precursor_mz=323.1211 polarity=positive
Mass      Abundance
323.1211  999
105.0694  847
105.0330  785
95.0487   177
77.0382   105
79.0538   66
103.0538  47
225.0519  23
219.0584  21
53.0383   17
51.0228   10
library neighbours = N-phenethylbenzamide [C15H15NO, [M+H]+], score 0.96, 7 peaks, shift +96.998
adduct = [M+H]+
formula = C19H18N2OS
fragments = 105.0694 C8H9+, 105.0330 C7H5O+, 103.0538 C8H7+, 79.0538 C6H7+, 77.0382 C6H5+
smiles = Cc1csc(=NC(=O)c2ccccc2)n1CCc1ccccc1
instrument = Orbitrap ID-X
collision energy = stepped or merged NCE 20/30/60
